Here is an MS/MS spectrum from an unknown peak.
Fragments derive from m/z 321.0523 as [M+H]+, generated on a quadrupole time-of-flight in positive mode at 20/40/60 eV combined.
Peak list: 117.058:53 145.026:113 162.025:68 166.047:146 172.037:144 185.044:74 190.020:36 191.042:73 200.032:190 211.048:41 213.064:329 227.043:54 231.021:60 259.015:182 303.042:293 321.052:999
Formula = C12H11F3N2O3S
Smiles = O=S(=O)(CCO)c1nccn1-c1ccc(C(F)(F)F)cc1
